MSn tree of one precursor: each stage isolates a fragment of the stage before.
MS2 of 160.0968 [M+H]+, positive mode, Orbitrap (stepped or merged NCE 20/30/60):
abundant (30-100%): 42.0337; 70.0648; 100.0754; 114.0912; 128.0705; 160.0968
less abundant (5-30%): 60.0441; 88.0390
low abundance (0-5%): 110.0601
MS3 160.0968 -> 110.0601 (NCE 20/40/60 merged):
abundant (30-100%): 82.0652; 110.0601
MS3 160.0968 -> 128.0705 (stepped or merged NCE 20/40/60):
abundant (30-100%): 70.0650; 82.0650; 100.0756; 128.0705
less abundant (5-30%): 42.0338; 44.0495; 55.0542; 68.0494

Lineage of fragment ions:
C7H14NO3+ -(CH6O2)-> C6H8NO+
C7H14NO3+ -(CH4O)-> C6H10NO2+
Chemical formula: C7H13NO3. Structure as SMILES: COC1(C)CN(CC(=O)O)C1.
